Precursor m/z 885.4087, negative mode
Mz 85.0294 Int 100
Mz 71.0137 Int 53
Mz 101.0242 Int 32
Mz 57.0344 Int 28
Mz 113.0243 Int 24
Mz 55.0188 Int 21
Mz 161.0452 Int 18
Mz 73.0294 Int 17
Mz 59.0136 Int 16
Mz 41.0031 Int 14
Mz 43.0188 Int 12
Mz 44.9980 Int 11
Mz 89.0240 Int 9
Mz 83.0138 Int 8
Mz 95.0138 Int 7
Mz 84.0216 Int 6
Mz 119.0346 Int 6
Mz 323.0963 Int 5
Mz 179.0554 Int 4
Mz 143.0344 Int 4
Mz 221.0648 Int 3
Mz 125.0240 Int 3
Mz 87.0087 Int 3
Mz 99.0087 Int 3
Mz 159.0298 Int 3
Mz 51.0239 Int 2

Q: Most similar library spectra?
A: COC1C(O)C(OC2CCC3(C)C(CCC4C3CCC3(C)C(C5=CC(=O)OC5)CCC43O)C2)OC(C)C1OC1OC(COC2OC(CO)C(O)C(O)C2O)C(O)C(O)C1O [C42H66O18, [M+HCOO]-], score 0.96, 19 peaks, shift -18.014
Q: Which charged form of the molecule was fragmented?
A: [M+HCOO]-
Q: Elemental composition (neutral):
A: C42H64O17
Q: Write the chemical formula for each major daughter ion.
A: 161.0452 C6H9O5-; 113.0243 C5H5O3-; 101.0242 C4H5O3-; 85.0294 C4H5O2-; 73.0294 C3H5O2-; 71.0137 C3H3O2-; 57.0344 C3H5O-; 55.0188 C3H3O-
Q: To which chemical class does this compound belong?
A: Organic oxygen compounds > Organooxygen compounds > Carbohydrates and carbohydrate conjugates
Q: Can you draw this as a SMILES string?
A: COC1CC(OC2CCC3(C)C(CCC45CCC(C6=CC(=O)OC6)C(C)(CCC43)C5=O)C2)OC(C)C1OC1OC(COC2OC(CO)C(O)C(O)C2O)C(O)C(O)C1O
Q: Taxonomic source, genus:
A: Nerium
Q: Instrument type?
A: Orbitrap ID-X, MSn scans merged into one pseudo-MS2
Q: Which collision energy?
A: NCE 20/30/40/60 merged
